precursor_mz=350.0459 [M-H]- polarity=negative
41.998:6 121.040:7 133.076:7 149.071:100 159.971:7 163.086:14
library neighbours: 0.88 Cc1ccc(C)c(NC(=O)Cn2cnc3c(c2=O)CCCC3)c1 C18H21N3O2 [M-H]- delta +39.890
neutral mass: 351.0541
formula: C16H15Cl2N3O2
fragments: 163.086 C9H11N2O-, 159.971 C6H4Cl2N-, 149.071 C8H9N2O-, 133.076 C8H9N2-, 121.040 C6H5N2O-, 41.998 CNO-
diagnostic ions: 41.998 = cyanate
smiles: O=C(Cn1cnc2c(c1=O)CCCC2)Nc1ccc(Cl)c(Cl)c1
name: N-(3,4-dichlorophenyl)-2-(4-oxo-3,4,5,6,7,8-hexahydroquinazolin-3-yl)acetamide
instrument: Orbitrap ID-X
collision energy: NCE 60%
